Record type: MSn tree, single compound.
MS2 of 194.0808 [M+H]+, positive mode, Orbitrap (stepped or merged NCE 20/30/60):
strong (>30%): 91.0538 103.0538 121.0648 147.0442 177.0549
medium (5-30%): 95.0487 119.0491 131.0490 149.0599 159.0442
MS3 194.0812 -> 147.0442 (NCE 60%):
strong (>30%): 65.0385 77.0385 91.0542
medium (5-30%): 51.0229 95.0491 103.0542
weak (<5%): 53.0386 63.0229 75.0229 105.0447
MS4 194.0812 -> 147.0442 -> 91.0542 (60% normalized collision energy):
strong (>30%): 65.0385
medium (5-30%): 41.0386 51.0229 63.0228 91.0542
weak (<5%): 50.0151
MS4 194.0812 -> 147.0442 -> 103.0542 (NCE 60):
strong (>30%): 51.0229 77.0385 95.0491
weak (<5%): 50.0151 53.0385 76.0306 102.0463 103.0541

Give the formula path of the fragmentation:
C10H12NO3+ -(CH5NO)-> C9H7O2+ -(C2O2)-> C7H7+
C10H12NO3+ -(CH5NO)-> C9H7O2+ -(CO2)-> C8H7+
Question: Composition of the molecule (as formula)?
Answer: C10H11NO3
Question: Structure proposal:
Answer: NC1(C(=O)O)CCOc2ccccc21
